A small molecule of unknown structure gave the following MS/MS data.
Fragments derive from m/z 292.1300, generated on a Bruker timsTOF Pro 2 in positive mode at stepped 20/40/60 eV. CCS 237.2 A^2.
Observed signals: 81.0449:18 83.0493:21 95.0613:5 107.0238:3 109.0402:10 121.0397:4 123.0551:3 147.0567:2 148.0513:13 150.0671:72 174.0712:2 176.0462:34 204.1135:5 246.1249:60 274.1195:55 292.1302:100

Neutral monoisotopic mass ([M+H]+): 292.1300 - 1.0073 = 291.1227 Da
10 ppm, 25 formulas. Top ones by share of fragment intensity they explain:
C14H17N3O4 +2.8 ppm, 97%
C12H14FN7O -5.7 ppm, 70%
C8H18N7O3P +6.4 ppm, 83%
Assigned: C14H17N3O4; ppm error +2.8; rings + double bonds 8.
Subformula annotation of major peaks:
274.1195 C14H16N3O3+, loss of water (H2O)
246.1249 C13H16N3O2+, loss of formic acid (or H2O + CO) (CH2O2)
204.1135 C11H14N3O+, loss of C3H4O3
176.0462 C8H6N3O2+, loss of C6H12O2
150.0671 C7H8N3O+, loss of C7H10O3
148.0513 C7H6N3O+, loss of C7H12O3
83.0493 C5H7O+, loss of C9H11N3O3
Which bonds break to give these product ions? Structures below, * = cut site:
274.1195 *C(=O)CC(C)(C)CC(=O)Nc1cnc2onc(C)c2c1
246.1249 *CC(C)(C)CC(=O)Nc1cnc2onc(C)c2c1
176.0462 *C(=O)Nc1cnc2onc(C)c2c1
150.0671 *Nc1cnc2onc(C)c2c1
The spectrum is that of 3,3-dimethyl-4-({3-methyl-[1,2]oxazolo[5,4-b]pyridin-5-yl}carbamoyl)butanoic acid, C14H17N3O4, SMILES Cc1noc2ncc(NC(=O)CC(C)(C)CC(=O)O)cc12.
